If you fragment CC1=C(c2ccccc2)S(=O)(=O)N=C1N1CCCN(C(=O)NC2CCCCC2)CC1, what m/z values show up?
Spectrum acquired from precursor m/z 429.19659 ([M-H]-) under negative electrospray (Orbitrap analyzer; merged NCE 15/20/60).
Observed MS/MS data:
221.03790	12
240.14871	16
304.11052	100
